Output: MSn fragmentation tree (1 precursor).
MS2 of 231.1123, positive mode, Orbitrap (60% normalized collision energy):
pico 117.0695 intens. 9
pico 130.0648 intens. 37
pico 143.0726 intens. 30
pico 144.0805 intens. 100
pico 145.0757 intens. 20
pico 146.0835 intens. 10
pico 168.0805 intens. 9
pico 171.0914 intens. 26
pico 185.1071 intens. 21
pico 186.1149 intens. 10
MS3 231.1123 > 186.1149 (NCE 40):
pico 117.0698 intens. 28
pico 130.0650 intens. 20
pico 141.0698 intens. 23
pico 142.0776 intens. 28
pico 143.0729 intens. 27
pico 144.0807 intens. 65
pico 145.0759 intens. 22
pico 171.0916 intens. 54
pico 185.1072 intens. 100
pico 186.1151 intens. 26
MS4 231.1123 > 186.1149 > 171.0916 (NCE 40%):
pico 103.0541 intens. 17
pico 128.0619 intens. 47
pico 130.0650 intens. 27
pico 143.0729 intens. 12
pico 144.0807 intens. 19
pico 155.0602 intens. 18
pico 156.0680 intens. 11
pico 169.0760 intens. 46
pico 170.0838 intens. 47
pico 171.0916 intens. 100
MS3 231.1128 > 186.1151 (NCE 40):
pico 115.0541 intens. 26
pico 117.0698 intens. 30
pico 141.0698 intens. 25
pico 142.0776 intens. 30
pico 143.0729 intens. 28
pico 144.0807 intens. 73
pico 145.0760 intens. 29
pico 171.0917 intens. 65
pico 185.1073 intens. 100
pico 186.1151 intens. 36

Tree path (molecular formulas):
C13H15N2O2+ -(CHO2)-> C12H14N2+ -(CH3)-> C11H11N2+
ADDUCT: [M+H]+
FORMULA: C13H14N2O2
SMILES: Cc1cc(C)n(-c2ccc(CC(=O)O)cc2)n1
